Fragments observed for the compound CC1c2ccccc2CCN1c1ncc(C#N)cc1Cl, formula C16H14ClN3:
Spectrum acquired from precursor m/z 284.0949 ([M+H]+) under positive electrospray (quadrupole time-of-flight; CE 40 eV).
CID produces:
[
- 77.039	45
- 91.055	1000
- 103.029	41
- 103.055	140
- 105.070	124
- 115.055	136
- 116.062	337
- 128.062	42
- 129.070	202
- 131.086	372
- 136.990	104
- 139.006	36
- 153.009	39
- 154.017	39
- 164.002	30
- 166.017	723
- 178.017	290
- 254.049	121
- 255.058	32
]
Ion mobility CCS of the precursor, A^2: 165.9
